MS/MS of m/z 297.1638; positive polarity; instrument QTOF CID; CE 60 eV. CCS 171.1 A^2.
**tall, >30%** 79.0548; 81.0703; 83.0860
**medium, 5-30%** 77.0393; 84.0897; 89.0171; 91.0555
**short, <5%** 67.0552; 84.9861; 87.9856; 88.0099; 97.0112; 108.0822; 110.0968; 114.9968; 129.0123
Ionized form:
[M+H]+
Formula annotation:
C15H24N2O2S
Canonical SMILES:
O=S(Cc1noc(C2CCCCC2)n1)C1CCCCC1
